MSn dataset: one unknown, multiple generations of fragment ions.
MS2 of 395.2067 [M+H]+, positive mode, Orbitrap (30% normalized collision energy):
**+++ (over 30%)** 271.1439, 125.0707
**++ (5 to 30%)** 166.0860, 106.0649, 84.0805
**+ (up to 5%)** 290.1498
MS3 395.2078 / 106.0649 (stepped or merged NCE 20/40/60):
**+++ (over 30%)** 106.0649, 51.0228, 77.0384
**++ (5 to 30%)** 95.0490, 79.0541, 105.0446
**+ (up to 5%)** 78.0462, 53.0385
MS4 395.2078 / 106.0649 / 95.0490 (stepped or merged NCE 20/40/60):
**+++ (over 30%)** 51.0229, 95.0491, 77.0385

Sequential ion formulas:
C22H27N4O3+, minus C15H19N3O3 gives C7H8N+
1. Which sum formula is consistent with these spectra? C22H26N4O3
2. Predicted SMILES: c1(OC2CCN(C(=O)C3CC(=O)N(c4ccccc4)C3)CC2)ncc(CC)cn1
